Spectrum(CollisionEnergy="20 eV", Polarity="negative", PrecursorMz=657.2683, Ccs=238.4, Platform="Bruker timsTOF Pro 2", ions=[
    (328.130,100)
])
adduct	[2M-H]-
formula	C17H19N3O4
precursor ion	C34H37N6O8-
fragments	328.130 C17H18N3O4-
